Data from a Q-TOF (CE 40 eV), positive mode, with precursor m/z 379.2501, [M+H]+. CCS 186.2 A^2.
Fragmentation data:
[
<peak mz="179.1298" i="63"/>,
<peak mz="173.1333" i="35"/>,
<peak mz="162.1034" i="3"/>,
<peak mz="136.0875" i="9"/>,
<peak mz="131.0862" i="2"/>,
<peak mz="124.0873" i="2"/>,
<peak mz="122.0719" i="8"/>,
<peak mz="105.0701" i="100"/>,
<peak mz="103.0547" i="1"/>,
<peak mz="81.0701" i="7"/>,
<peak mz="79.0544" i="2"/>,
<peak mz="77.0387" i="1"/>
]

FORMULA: C23H30N4O
SMILES: Cc1cccc(C2(C(=O)N3CCCN(c4cccnn4)CC3)CCCCC2)c1
